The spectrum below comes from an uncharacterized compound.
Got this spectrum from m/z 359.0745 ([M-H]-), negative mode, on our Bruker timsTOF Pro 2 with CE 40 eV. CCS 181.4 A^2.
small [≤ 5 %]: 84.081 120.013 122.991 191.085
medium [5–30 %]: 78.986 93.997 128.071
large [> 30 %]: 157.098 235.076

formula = C14H20N2O5S2
name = 2-[N-(1-methanesulfonylpiperidin-4-yl)-2-(thiophen-2-yl)acetamido]acetic acid
smiles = CS(=O)(=O)N1CCC(N(CC(=O)O)C(=O)Cc2cccs2)CC1
